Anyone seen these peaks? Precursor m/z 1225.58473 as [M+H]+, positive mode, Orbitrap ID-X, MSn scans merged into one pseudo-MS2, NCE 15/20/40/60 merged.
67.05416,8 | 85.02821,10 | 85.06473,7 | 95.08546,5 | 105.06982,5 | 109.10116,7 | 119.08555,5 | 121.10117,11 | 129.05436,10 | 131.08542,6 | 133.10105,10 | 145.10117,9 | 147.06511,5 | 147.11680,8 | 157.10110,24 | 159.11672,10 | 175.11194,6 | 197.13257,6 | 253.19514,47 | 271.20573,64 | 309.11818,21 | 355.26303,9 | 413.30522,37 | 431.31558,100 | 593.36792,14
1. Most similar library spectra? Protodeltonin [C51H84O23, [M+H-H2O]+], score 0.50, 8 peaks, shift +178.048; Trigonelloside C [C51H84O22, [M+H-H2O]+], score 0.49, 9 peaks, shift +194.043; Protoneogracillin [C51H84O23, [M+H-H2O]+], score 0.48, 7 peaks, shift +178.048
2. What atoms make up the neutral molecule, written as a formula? C57H92O28
3. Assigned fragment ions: 593.36792 C33H53O9+; 309.11818 C12H21O9+; 147.06511 C6H11O4+; 129.05436 C6H9O3+; 85.06473 C5H9O+; 85.02821 C4H5O2+
4. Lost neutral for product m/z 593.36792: C24H40O19
5. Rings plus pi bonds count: 12
6. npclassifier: Terpenoids / Steroids / Furostane steroids
7. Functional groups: alcohol, glycoside, steroid-type tetracycle
8. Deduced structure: CC1OC(OC2C(CO)OC(OC3CCC4(C)C(=CCC5C4CCC4(C)C5CC5OC6(CCC(C)(COC7OC(CO)C(O)C(O)C7O)O6)C(C)C54)C3)C(OC3OC(CO)C(O)C(OC4OC(CO)C(O)C(O)C4O)C3O)C2O)C(O)C(O)C1O
